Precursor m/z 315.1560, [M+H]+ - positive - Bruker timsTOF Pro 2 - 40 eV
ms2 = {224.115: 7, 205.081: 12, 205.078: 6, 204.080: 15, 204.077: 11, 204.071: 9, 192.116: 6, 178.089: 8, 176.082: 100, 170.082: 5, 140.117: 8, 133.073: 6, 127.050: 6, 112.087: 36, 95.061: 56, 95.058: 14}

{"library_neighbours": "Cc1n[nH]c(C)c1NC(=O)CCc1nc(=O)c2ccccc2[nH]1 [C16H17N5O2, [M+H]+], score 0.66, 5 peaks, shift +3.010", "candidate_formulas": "C15H18N6O2 (-1.3 ppm), C23H19F (+5.2 ppm), C15H20F6 (+5.7 ppm); 36 CHNOPSFCl formulas within 10 ppm", "formula": "C15H18N6O2", "groups": "amide, imidazole, pyrazole, pyrimidine", "smiles": "Cc1nc2cc(=O)[nH]n2c(C)c1CC(=O)NCCc1ncc[nH]1", "name": "2-{5,7-dimethyl-2-oxo-1H,2H-pyrazolo[1,5-a]pyrimidin-6-yl}-N-[2-(1H-imidazol-2-yl)ethyl]acetamide"}
